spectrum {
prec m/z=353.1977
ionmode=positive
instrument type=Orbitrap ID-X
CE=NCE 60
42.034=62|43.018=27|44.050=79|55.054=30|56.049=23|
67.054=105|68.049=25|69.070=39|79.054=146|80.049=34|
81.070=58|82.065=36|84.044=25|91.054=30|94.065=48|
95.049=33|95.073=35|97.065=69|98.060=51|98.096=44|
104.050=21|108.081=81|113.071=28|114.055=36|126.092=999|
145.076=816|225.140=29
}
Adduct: [M+H]+
Formula: C20H24N4O2
Groups: alcohol, secondary amine, benzene ring, imidazole
Smiles: Cc1cc(CNC2CC(Cn3ccnc3-c3ccccc3)CC2O)no1
Name: rac-(1R,2R)-2-{[(5-methyl-1,2-oxazol-3-yl)methyl]amino}-4-[(2-phenyl-1H-imidazol-1-yl)methyl]cyclopentan-1-ol
